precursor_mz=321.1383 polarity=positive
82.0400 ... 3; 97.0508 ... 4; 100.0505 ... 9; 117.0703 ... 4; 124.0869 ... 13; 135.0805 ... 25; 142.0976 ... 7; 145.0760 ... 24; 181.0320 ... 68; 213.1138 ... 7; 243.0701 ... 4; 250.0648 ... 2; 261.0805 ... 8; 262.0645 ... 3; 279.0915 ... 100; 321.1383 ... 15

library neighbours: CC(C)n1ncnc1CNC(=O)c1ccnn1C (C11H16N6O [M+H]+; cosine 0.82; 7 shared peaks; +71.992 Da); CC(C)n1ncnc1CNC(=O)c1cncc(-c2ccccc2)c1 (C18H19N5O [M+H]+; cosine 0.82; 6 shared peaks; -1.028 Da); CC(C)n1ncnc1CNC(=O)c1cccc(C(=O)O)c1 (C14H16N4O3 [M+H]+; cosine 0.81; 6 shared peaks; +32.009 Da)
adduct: [M+H]+
formula: C15H20N4O2S
rdbe: 8
smiles: n1cnn(C(C)C)c1CNS(=O)(=O)c1ccc2c(c1)CCC2
instrument: Orbitrap ID-X
collision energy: 30% (normalized)
